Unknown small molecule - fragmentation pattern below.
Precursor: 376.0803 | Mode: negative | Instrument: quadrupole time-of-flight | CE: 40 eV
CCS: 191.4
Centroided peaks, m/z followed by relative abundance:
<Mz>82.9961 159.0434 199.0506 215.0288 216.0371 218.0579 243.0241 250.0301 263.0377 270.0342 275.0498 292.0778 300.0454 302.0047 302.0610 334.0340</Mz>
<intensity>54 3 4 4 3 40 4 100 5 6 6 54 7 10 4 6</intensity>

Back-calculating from [M-H]-, 376.0803 + 1.0073 yields a neutral mass of 377.0876 Da.
Considering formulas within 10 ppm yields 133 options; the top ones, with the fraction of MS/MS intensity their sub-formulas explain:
C10H25ClN5O2PS2 0.0 ppm, 97%
C17H16F5NOS +0.8 ppm, 96%
C15H13F2N7OS +1.4 ppm, 100%
C17H19N3O3S2 +2.1 ppm, 100%
Coverage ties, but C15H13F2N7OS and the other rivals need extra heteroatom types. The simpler C17H19N3O3S2 is right (+2.1 ppm; RDBE 10).
Major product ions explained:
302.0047 C13H8N3O2S2-, loss of C4H10O
300.0454 C14H10N3O3S-, loss of C3H8S
292.0778 C13H14N3O3S-, loss of C4H4S
275.0498 C13H11N2O3S-, loss of C4H7NS
250.0301 C10H8N3O3S-, loss of C7H10S
218.0579 C10H8N3O3-, loss of C7H10S2
82.9961 C4H3S-, loss of C13H15N3O3S
The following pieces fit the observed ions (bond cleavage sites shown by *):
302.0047 *Sc1nc2c(c(=O)[nH]1)C(c1cccs1)C(C(*)=O)=C(C)N2
300.0454 *c1nc2c(c(=O)[nH]1)C(c1cccs1)C(C(=O)OC)=C(C)N2
292.0778 *C1C(C(=O)OC)=C(C)Nc2nc(SCCC)[nH]c(=O)c21
250.0301 *Sc1nc2c(c(=O)[nH]1)C(*)C(C(=O)OC)=C(C)N2
Structure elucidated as CCCSc1nc2c(c(=O)[nH]1)C(c1cccs1)C(C(=O)OC)=C(C)N2; its formula is C17H19N3O3S2.
